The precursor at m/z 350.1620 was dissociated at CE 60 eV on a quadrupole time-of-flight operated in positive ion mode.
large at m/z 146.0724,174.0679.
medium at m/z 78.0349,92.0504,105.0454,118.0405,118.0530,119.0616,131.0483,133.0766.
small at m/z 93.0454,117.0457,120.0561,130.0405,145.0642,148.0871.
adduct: [M+H]+
neutral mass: 349.1539
precursor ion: C19H20N5O2+
fragments: 174.0679 C9H8N3O+, 146.0724 C8H8N3+, 133.0766 C8H9N2+, 131.0483 C9H7O+, 119.0616 C7H7N2+
formula: C19H19N5O2
rdbe: 13
groups: amide, benzene ring, pyridine, pyrazole
smiles: CC(=O)N1CCc2cc(NC(=O)c3cnc4c(c3)c(C)nn4C)ccc21
